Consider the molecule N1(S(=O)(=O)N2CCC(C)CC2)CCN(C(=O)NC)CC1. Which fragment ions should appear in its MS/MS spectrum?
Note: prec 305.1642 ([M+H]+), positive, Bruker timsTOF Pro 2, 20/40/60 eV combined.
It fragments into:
83.061:8 85.076:22 98.097:5 100.113:55 126.092:10 149.039:41 248.143:100 250.141:7
Ion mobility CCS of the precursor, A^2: 164.9
